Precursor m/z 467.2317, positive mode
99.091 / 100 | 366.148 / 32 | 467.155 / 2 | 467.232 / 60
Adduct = [M+H]+
Neutral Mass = 466.2250
Candidate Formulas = C15H28F6N8O2 (+1.0 ppm), C22H34N4O5S (-1.2 ppm), C21H39Cl2F3O3 (+3.4 ppm), C22H31FN4O6 (+3.6 ppm), C23H30N8OS (-4.1 ppm); 93 CHNOPSFCl formulas within 5 ppm
Formula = C22H34N4O5S
Fragments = 366.148 C17H24N3O4S+; 99.091 C5H11N2+
Smiles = CCC(C)NC(=O)CN1CCN(C(=O)c2ccc(S(=O)(=O)NCC3CCCO3)cc2)CC1
Instrument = Orbitrap ID-X
Collision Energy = NCE 20
